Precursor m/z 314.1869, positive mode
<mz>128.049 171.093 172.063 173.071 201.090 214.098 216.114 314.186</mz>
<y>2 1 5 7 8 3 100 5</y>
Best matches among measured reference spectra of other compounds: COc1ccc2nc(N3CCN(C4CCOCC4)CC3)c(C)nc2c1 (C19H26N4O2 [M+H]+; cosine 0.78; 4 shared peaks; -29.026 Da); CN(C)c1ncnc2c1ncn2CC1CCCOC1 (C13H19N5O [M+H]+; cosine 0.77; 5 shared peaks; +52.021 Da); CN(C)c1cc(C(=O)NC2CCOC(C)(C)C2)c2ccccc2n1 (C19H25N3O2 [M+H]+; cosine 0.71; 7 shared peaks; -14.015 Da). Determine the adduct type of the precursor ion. [M+H]+. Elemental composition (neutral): C18H23N3O2. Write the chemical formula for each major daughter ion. 216.114 C12H14N3O+, 214.098 C12H12N3O+, 173.071 C10H9N2O+, 172.063 C10H8N2O+. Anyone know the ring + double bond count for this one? 9. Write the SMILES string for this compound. CN(C)c1cc(C(=O)NC2(C)CCOCC2)c2ccccc2n1. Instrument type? Bruker timsTOF Pro 2. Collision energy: 40 eV. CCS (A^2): 181.5.
